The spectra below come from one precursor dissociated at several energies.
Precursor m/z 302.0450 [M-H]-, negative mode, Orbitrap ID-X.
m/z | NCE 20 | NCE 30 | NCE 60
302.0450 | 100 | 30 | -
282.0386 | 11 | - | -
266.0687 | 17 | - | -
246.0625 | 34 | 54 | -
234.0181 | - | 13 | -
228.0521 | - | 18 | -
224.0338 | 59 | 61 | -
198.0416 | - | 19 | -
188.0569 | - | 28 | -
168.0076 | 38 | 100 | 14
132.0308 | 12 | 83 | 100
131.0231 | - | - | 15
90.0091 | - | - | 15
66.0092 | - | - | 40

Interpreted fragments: 282.0386 C10H9ClN5O3-; 266.0687 C10H9FN5O3-; 246.0625 C10H8N5O3-; 234.0181 C9H5ClN5O-; 228.0521 C10H6N5O2-; 224.0338 C8H7ClN5O-; 198.0416 C9H4N5O-; 188.0569 C8H6N5O-. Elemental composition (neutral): C10H11ClFN5O3. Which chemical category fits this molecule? Purine 2-deoxyribonucleosides. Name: Clofarabine. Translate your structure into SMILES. Clc1nc(N)c2ncn(C3OC(CO)C(O)C3F)c2n1.
